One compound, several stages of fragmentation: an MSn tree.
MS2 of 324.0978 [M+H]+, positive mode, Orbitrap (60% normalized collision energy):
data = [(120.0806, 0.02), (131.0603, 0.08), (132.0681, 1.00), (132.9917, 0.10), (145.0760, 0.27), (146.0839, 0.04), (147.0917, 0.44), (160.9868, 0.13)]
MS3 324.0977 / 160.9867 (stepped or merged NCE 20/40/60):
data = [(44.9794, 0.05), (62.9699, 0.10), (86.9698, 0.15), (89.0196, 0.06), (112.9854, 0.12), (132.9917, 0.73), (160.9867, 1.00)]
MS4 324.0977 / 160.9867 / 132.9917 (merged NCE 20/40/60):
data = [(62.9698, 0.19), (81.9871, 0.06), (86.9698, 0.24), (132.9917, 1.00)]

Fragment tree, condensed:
C15H16F2N3OS+, minus C9H13N3 gives C6H3F2OS+, minus CO gives C5H3F2S+
{"formula": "C15H15F2N3OS", "smiles": "Cc1ccnc(C(NC(=O)c2ccsc2C(F)F)C2CC2)n1"}
